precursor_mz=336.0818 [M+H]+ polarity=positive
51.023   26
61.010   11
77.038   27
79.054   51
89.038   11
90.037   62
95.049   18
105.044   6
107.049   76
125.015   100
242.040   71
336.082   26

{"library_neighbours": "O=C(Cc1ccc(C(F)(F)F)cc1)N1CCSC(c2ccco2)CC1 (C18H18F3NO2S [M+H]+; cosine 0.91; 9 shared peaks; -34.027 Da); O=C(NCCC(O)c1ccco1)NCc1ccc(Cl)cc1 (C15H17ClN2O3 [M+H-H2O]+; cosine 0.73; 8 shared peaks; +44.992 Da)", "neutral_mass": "335.0747", "formula": "C17H18ClNO2S", "fragments": "242.040 C11H13ClNOS+; 125.015 C7H6Cl+; 107.049 C7H7O+; 95.049 C6H7O+; 90.037 C3H8NS+; 79.054 C6H7+; 77.038 C6H5+; 51.023 C4H3+", "diagnostic_ions": "125.015 = chlorobenzyl; 77.038 = phenyl", "smiles": "O=C(Cc1ccccc1Cl)N1CCSC(c2ccco2)CC1", "instrument": "Orbitrap ID-X, MSn scans merged into one pseudo-MS2", "collision_energy": "NCE 15/20/30/40/60 merged"}
